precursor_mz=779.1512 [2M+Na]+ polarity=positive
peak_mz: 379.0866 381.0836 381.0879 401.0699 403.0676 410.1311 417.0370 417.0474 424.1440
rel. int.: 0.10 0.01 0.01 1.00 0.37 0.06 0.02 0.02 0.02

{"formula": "C18H19ClN2O3S", "instrument": "Bruker timsTOF Pro 2", "collision_energy": "20 eV", "ccs": "263.5"}
